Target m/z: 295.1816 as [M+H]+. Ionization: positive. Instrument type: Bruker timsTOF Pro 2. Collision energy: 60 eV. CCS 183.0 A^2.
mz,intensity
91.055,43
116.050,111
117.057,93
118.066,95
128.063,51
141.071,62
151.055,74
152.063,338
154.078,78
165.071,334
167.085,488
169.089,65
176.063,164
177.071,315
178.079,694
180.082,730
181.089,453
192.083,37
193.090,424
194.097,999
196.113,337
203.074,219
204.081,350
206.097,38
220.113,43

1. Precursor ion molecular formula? C19H23N2O+
2. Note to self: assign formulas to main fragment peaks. 194.097 C14H12N+; 181.089 C13H11N+; 180.082 C13H10N+; 178.079 C14H10+; 167.085 C13H11+
3. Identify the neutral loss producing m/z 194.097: C5H11NO
4. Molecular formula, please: C19H22N2O
5. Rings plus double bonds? 10
6. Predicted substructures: amide, primary amine, benzene ring
7. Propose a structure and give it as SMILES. NCCCCC(=O)N1CCc2cc(-c3ccccc3)ccc21
